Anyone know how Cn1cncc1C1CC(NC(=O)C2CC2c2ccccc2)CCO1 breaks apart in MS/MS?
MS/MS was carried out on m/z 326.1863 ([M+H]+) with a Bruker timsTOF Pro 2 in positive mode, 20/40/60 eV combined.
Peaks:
low abundance [0-5%] | 91.055	95.060	106.066	111.055	117.070
less abundant [5-30%] | 83.061	109.076	127.054	135.092	145.065	165.102
abundant [30-100%] | 326.187
CCS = 187.4
